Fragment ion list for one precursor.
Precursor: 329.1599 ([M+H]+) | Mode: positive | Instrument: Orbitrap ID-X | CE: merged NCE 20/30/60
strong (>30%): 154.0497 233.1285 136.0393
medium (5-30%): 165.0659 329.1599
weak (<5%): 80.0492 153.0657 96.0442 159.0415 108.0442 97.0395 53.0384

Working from [M+H]+: M = 329.1599 - 1.0073 = 328.1526 Da.
Candidates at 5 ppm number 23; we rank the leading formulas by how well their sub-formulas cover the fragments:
C17H20N4O3 -2.8 ppm, 99%
C10H20N10OS -4.9 ppm, 99%
C12H21ClN8O -0.2 ppm, 65%
C11H21N8O2P +0.4 ppm, 65%
Candidate C17H20N4O3 preferred (-2.8 ppm, RDBE 10); candidates such as C10H20N10OS achieve the same coverage only with more heteroatom kinds.
Assign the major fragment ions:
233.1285 C13H17N2O2+, loss of C4H4N2O
165.0659 C8H9N2O2+, loss of C9H12N2O
153.0657 C7H9N2O2+, loss of C10H12N2O
136.0393 C7H6NO2+, loss of C10H15N3O
96.0442 C5H6NO+, loss of C12H15N3O2
80.0492 C5H6N+, loss of C12H15N3O3
Likely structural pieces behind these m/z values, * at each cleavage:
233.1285 *CC1CCN(C(=O)c2cccn(C)c2=O)CC1
153.0657 *N(*)C(=O)c1cccn(C)c1=O
136.0393 *C(=O)c1cccn(C)c1=O
96.0442 *c1cccn(*)c1=O
Conclusion: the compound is Cn1cccc(C(=O)N2CCC(COc3ncccn3)CC2)c1=O, formula C17H20N4O3.
